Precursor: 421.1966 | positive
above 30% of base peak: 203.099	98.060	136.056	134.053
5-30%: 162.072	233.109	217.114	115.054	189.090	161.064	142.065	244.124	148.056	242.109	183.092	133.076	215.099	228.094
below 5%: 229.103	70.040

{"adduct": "[M+H]+", "formula": "C20H23F3N6O", "precursor_ion": "C20H24F3N6O+", "fragments": "244.124 C14H15FN3+; 242.109 C14H13FN3+; 233.109 C13H14FN2O+; 217.114 C13H14FN2+; 183.092 C12H11N2+; 134.053 C4H6F2N3+; 133.076 C8H9N2+; 98.060 C5H8NO+", "smiles": "Cc1nn(-c2ccccc2F)c(C)c1C1COCCN1Cc1ncnn1CC(F)F", "instrument": "Bruker timsTOF Pro 2", "collision_energy": "60 eV", "ccs": "193.6"}
